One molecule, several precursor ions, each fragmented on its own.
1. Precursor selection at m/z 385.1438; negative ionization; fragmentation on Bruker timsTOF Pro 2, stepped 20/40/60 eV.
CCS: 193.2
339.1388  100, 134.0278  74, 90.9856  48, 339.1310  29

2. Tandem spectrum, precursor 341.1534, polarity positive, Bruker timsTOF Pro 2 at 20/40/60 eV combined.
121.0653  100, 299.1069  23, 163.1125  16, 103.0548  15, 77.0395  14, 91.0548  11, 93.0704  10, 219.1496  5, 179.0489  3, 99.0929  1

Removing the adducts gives 340.1456 from 385.1438 as [M+HCOO]-, 340.1461 from 341.1534 as [M+H]+.
Formula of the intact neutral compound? C16H24N2O4S. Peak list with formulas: from the [M+HCOO]- precursor, 339.1388 C16H23N2O4S-; 134.0278 C4H8NO2S-; 90.9856 C2H3O2S-. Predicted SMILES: CC(C)Oc1ccc(CCNC(=O)C2CCN(C)S2(=O)=O)cc1.
